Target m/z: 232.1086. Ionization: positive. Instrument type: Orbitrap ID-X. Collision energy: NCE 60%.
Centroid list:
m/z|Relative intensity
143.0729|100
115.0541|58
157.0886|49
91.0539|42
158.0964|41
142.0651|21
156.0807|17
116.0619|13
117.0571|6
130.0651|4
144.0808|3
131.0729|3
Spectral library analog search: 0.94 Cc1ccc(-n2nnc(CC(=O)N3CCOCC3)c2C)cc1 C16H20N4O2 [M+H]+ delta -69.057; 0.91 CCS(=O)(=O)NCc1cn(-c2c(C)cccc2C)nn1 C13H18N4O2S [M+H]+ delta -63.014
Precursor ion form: [M+H]+
Q: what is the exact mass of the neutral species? 231.1008
Which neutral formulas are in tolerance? C7H16F3N3S (-1.6 ppm), C12H13N3O2 (+2.4 ppm), C9H14FN3O3 (-2.6 ppm), C10H18NO3P (-4.8 ppm)
Which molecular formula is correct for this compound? C12H13N3O2
Exercise: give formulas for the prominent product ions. 91.0539 C7H7+
Seeing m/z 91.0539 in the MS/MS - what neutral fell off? C5H7N3O2
Inferred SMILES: c1(C)c(CC(=O)O)nnn1-c1ccc(C)cc1
